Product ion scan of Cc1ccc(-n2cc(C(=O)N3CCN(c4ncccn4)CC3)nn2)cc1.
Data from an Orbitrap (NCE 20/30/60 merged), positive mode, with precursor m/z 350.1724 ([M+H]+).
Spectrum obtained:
160.0755 -> 100
158.0962 -> 52
163.0977 -> 31 (C8H11N4+)
158.0599 -> 30
122.0710 -> 17 (C6H8N3+)
350.1696 -> 13
143.0728 -> 13
165.0771 -> 12 (C7H9N4O+)
